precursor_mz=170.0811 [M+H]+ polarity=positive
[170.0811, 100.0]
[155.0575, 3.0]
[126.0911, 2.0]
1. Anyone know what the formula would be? C8H11NO3
2. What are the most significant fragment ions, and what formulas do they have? 155.0575 C7H9NO3+
3. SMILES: Cc1nc(C(C)C)oc1C(=O)O
4. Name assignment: 4-methyl-2-(propan-2-yl)-1,3-oxazole-5-carboxylic acid
5. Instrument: Orbitrap ID-X
6. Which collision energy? NCE 20%
